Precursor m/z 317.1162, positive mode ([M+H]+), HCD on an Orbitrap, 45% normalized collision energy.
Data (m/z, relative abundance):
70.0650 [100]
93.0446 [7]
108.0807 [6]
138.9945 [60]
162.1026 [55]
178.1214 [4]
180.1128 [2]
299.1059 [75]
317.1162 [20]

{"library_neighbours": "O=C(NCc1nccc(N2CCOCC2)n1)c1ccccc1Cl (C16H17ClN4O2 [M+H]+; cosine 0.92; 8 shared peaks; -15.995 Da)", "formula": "C16H17ClN4O", "fragments": "299.1059 C16H16ClN4+, 178.1214 C9H14N4+, 162.1026 C9H12N3+, 138.9945 C7H4ClO+, 108.0807 C7H10N+, 93.0446 C5H5N2+, 70.0650 C4H8N+", "diagnostic_ions": "70.0650 = pyrrolinium (proline/pyrrolidine immonium)", "rdbe": "10", "smiles": "O=C(NCc1nccc(N2CCCC2)n1)c1cccc(Cl)c1"}
